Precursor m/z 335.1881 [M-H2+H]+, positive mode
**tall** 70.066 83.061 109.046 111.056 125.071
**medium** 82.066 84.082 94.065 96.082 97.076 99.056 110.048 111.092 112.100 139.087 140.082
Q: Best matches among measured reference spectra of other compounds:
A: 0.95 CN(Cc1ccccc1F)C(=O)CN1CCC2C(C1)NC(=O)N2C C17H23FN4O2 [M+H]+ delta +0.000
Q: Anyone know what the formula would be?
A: C20H24N4O
Q: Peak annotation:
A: 94.065 C6H8N+, 83.061 C4H7N2+, 70.066 C4H8N+
Q: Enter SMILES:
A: Cc1ccc2nc(C)c(C(=O)NCC(C)Cn3ccnc3C)cc2c1
Q: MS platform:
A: Bruker timsTOF Pro 2
Q: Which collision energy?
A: 60 eV
Q: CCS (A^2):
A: 181.2
